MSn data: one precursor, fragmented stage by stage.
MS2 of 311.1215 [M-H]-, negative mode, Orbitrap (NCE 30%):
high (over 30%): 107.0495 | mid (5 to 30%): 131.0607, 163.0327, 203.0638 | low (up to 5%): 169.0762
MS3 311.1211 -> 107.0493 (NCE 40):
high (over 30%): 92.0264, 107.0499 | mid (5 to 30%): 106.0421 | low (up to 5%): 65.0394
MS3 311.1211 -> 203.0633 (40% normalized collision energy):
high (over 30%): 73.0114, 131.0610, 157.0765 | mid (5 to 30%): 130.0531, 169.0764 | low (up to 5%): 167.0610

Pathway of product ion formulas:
C18H19N2OS- -(C11H12N2S)-> C7H7O-
C18H19N2OS- -(C7H8O)-> C11H11N2S-
Provide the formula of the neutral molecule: C18H20N2OS
In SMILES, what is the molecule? c12ccccc1nc(CSCCCOc1cccc(C)c1)[nH]2
